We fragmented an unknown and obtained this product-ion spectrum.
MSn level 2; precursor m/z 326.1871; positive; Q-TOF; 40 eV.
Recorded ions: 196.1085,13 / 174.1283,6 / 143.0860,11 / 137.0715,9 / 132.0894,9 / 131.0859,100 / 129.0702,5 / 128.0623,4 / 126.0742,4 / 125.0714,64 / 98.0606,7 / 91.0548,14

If [M+H]+ is correct, the neutral compound is 326.1871 - 1.0073 = 325.1798 Da.
Candidate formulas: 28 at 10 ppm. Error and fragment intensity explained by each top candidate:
C16H24FN3O3 -1.1 ppm, 98%
C19H23N3O2 +2.4 ppm, 98%
C9H21F2N9O2 +3.7 ppm, 84%
C12H20FN9O +7.2 ppm, 89%
C16H27N3O2S -7.9 ppm, 98%
Equal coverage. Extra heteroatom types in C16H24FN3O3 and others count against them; C19H23N3O2 stands (+2.4 ppm, RDBE 10).
Assign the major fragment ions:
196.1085 C9H14N3O2+, loss of C10H10
174.1283 C12H16N+, loss of C7H8N2O2
143.0860 C11H11+, loss of C8H13N3O2
137.0715 C7H9N2O+, loss of C12H15NO
131.0859 C10H11+, loss of C9H13N3O2
129.0702 C10H9+, loss of C9H15N3O2
125.0714 C6H9N2O+, loss of C13H15NO
98.0606 C5H8NO+, loss of C14H16N2O
91.0548 C7H7+, loss of C12H17N3O2; benzyl/tropylium
Best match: Cc1ncn(CC(=O)N(C)C2CCCc3ccccc32)c(=O)c1C [C19H23N3O2]
